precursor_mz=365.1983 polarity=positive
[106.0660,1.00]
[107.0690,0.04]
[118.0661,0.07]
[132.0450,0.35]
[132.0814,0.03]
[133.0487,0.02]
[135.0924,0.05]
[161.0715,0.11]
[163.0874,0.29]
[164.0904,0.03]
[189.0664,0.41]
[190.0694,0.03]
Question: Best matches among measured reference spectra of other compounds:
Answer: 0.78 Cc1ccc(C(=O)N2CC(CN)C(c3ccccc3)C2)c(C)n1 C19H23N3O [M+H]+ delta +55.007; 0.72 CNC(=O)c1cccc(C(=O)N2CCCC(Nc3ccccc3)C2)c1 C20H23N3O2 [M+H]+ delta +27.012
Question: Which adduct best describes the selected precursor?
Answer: [M+H]+
Question: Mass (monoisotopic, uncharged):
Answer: 364.1899
Question: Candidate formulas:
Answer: C11H25FN10OS (-2.0 ppm), C21H24N4O2 (+3.0 ppm), C14H29N4O5P (+9.5 ppm), C19H23F3N4 (+9.7 ppm); 46 CHNOPSFCl formulas within 10 ppm
Question: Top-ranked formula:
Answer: C21H24N4O2
Question: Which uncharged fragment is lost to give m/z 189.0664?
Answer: C11H16N2
Question: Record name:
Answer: 2-[(cyclopropylcarbamoyl)amino]-N-{2-[(2,3-dihydro-1H-indol-1-yl)methyl]phenyl}acetamide
Question: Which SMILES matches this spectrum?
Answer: O=C(CNC(=O)NC1CC1)Nc1ccccc1CN1CCc2ccccc21
Question: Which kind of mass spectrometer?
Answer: Bruker timsTOF Pro 2
Question: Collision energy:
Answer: 40 eV
Question: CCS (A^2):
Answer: 187.1
